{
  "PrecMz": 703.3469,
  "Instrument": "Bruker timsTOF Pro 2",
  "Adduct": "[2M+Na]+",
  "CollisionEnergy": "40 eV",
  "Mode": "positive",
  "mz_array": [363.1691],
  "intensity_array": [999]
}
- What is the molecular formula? C20H24N2O3
- Elemental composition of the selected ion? C40H48N4NaO6+
